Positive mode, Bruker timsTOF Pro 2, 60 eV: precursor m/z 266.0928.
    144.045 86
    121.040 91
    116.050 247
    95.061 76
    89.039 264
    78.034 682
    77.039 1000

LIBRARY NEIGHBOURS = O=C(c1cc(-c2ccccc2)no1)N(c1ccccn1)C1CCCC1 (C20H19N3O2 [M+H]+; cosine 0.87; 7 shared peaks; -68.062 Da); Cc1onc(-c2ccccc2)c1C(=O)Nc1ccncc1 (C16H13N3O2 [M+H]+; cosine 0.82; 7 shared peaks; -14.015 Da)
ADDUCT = [M+H]+
NEUTRAL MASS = 265.0851
FORMULA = C15H11N3O2
FRAGMENTS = 144.045 C9H6NO+, 121.040 C6H5N2O+, 116.050 C8H6N+, 78.034 C5H4N+, 77.039 C6H5+
GROUPS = amide, benzene ring, pyridine
SMILES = O=C(Nc1ccccn1)c1cc(-c2ccccc2)no1
NAME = 3-phenyl-N-(pyridin-2-yl)-1,2-oxazole-5-carboxamide
